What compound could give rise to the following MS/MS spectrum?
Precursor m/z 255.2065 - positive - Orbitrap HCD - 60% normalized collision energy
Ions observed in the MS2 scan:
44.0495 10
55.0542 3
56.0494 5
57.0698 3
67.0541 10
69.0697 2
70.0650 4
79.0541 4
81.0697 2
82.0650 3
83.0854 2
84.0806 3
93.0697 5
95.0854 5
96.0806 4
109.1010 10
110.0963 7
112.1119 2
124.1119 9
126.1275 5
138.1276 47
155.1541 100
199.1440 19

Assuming [M+H]+, what neutral mass results? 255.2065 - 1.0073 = 254.1992 Da.
Formula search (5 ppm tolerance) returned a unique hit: C14H26N2O2 [-0.8 ppm; RDBE 3].
How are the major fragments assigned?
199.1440 C10H19N2O2+, loss of butene (C4H8)
155.1541 C9H19N2+, loss of C5H8O2 (Boc group as isobutene + CO2)
138.1276 C9H16N+, loss of C5H11NO2
124.1119 C8H14N+, loss of C6H13NO2
109.1010 C8H13+, loss of C6H14N2O2
67.0541 C5H7+, loss of C9H20N2O2
44.0495 C2H6N+, loss of C12H21NO2
We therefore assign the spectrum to CC(C)(C)OC(=O)N1CCC2(CCCNC2)CC1, a compound of formula C14H26N2O2.
